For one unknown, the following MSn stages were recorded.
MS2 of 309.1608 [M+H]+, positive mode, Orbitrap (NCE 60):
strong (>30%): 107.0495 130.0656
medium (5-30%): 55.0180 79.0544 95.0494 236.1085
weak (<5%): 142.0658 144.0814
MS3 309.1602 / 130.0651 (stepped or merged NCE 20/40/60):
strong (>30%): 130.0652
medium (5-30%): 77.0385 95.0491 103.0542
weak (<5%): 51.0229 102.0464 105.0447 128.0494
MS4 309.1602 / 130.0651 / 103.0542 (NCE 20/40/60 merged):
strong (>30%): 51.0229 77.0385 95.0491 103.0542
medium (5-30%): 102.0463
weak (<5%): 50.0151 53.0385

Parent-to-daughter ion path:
C19H21N2O2+, minus C10H13NO2 gives C9H8N+, minus CHN gives C8H7+
Q: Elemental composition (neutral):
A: C19H20N2O2
Q: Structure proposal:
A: CN(Cc1cccc(O)c1)C(=O)CCc1c[nH]c2ccccc12
